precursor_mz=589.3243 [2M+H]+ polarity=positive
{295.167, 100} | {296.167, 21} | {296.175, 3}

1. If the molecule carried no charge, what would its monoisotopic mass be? 294.1593
2. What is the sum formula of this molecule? C16H18N6
3. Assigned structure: c1ccn2cc(CN3CCn4c(nnc4C4CC4)C3)nc2c1
4. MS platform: Bruker timsTOF Pro 2
5. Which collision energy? 20 eV
6. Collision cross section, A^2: 237.4
